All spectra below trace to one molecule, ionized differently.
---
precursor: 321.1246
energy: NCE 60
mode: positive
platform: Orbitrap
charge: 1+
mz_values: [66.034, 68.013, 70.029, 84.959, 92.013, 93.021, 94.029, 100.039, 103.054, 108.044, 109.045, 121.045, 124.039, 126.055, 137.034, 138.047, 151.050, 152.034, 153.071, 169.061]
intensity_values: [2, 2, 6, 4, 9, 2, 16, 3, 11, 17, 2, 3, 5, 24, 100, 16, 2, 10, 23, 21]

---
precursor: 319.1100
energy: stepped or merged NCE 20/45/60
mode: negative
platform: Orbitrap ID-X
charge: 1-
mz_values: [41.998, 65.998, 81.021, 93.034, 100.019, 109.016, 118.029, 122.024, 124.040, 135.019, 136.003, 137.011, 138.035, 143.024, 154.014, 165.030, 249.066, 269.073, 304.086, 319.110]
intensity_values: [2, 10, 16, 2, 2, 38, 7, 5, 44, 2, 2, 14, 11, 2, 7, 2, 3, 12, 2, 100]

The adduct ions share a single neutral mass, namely 320.1173 from 321.1246 as [M+H]+, 320.1173 from 319.1100 as [M-H]-.
Give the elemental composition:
C16H17FN2O4
Interpreted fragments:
from the [M+H]+ precursor, 169.061 C7H9N2O3+; 153.071 C9H10FO+; 137.034 C6H5N2O2+; 126.055 C6H8NO2+; 108.044 C6H6NO+
Predicted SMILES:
COc1ccc(C(C)NC(=O)c2c[nH]c(=O)cc2OC)cc1F
